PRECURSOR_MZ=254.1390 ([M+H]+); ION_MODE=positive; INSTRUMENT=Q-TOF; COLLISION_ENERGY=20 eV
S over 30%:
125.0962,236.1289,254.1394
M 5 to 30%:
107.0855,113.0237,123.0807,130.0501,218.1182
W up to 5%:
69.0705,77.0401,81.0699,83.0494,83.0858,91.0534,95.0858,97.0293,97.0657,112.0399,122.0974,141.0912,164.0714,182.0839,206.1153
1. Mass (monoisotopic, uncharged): 253.1314
2. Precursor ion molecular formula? C13H20NO4+
3. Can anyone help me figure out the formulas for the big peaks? 236.1289 C13H18NO3+, 125.0962 C8H13O+, 123.0807 C8H11O+
4. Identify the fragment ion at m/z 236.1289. C13H18NO3+
5. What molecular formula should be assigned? C13H19NO4
6. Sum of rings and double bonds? 5
7. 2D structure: CC1(C)C(NC(=O)C2(C(=O)O)CC2)C2CCOC21
